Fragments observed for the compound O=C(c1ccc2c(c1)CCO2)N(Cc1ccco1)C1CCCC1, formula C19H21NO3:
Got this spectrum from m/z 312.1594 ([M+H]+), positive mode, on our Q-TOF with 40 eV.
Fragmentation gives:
+++, >30%:
81.0336	147.0448
++, 5-30%:
119.0494
+, <5%:
91.0545	146.0604
CCS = 173.7
